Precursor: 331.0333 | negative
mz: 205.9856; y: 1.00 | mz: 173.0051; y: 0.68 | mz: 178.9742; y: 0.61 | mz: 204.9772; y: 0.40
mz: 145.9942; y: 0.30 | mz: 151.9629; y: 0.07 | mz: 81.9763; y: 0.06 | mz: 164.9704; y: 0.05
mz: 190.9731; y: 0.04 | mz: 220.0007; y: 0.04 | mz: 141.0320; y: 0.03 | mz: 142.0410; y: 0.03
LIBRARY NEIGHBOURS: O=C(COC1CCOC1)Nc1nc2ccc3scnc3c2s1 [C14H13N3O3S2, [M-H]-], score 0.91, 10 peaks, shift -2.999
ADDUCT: [M-H]-
FORMULA: C14H12N4O2S2
SMILES: CNC(=O)C1(C(=O)Nc2nc3ccc4scnc4c3s2)CC1
INSTRUMENT: Bruker timsTOF Pro 2
COLLISION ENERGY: 60 eV
CCS: 178.3
